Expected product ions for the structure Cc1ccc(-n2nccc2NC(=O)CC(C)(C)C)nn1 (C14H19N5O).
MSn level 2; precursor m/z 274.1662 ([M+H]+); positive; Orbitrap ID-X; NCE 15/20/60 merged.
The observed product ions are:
**LOW ABUNDANCE, 0-5%** 71.0851 80.0491 81.0569 93.0444 99.0800 110.0709 159.0662
**LESS ABUNDANT, 5-30%** 57.0696 109.0631 274.1659
**ABUNDANT, 30-100%** 176.0930
